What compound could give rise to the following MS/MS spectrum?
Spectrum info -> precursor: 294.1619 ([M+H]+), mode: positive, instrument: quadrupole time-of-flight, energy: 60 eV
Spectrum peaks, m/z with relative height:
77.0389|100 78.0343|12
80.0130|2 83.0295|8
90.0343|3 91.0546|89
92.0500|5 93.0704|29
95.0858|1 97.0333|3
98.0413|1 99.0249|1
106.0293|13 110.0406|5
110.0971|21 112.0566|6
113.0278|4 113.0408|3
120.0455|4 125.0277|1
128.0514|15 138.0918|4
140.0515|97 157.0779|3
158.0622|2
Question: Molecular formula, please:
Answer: C15H20FN3O2
Question: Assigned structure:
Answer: COc1ccnc(CNC(=O)C2CC3CC(N)C3C2)c1F
